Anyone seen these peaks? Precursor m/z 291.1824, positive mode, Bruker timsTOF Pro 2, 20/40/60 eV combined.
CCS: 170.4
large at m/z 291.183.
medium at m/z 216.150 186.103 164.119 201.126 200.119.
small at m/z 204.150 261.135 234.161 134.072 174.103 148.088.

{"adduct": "[M+H]+", "formula": "C15H22N4O2", "smiles": "CC(C)(C)c1ccnc(N2CCC3OCC(=O)NC3C2)n1", "name": "rac-(4aR,8aR)-6-(4-tert-butylpyrimidin-2-yl)-octahydro-2H-pyrido[4,3-b][1,4]oxazin-3-one"}
